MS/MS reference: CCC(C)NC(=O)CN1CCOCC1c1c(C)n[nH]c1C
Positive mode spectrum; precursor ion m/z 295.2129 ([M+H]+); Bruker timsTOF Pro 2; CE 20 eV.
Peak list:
m/z 86.097 intensidad 0.08 C5H12N+ / m/z 98.060 intensidad 0.07 C5H8NO+ / m/z 109.076 intensidad 0.07 C6H9N2+ / m/z 123.092 intensidad 0.13 C7H11N2+ / m/z 157.134 intensidad 0.52 C8H17N2O+ / m/z 194.130 intensidad 0.26 C10H16N3O+ / m/z 199.145 intensidad 0.54 C10H19N2O2+ / m/z 295.213 intensidad 1.00 C15H27N4O2+.
CCS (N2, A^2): 170.3
